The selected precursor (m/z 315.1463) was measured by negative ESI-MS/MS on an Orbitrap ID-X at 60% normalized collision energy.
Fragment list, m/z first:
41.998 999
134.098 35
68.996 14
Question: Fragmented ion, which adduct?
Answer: [M-H]-
Question: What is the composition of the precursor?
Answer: C16H19N4O3-
Question: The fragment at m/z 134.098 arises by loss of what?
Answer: C7H7N3O3
Question: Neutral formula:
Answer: C16H20N4O3
Question: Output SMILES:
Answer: CCc1ccc(NC(=O)NCc2cn(C)c(=O)[nH]c2=O)cc1C
